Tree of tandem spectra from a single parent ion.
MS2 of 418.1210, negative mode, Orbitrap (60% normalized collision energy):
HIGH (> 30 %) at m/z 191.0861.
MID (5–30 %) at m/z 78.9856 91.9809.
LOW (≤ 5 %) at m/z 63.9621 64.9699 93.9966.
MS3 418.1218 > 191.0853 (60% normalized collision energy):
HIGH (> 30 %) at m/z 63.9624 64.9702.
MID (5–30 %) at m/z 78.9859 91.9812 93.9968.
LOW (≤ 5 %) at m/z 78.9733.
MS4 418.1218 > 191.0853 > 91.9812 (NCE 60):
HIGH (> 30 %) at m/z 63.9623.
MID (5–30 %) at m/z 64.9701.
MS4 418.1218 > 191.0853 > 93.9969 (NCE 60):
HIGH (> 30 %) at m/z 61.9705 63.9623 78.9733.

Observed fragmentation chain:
C17H25ClN3O5S- -(C10H10ClNO3)-> C7H15N2O2S- -(C6H13N)-> CH2NO2S-
C17H25ClN3O5S- -(C10H10ClNO3)-> C7H15N2O2S- -(C6H11N)-> CH4NO2S-
{"adduct": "[M+HCOO]-", "formula": "C16H24ClN3O3S", "smiles": "CS(=O)(=O)NCC1CCCCN1C(=O)NCCc1ccc(Cl)cc1"}
